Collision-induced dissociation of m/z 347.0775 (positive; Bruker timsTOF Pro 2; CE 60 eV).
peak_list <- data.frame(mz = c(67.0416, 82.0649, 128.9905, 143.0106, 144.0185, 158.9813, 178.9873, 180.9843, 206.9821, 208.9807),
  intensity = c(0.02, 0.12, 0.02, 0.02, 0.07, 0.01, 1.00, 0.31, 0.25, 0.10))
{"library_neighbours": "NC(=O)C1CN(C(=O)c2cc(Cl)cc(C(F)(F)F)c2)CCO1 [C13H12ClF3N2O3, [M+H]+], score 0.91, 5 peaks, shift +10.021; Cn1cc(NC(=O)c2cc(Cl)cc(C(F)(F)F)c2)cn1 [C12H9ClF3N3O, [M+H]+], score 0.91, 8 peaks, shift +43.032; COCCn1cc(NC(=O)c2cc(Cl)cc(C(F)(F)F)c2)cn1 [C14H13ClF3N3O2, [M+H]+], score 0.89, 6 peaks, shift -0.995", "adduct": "[M+H]+", "formula": "C15H14ClF3N2O2", "rdbe": "8", "smiles": "Cc1noc(C)c1CCNC(=O)c1ccc(Cl)c(C(F)(F)F)c1"}
